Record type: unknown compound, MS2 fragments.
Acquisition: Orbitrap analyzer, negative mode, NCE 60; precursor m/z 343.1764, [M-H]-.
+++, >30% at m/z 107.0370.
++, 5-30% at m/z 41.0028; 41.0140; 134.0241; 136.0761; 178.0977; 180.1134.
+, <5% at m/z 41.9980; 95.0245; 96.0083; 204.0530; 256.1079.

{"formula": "C18H24N4O3", "smiles": "CCOc1ccc(NC(=O)C2CC(=O)NC(N3CCCCC3)=N2)cc1"}
